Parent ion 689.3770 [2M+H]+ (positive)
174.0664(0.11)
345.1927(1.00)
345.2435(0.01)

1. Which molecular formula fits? C18H24N4O3
2. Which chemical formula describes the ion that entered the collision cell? C36H49N8O6+
3. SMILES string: O=C(NCc1ccn2ccnc2c1)N1CCOCC2(CCOCC2)C1
4. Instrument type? Bruker timsTOF Pro 2
5. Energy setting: 20/40/60 eV combined
6. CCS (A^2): 244.7
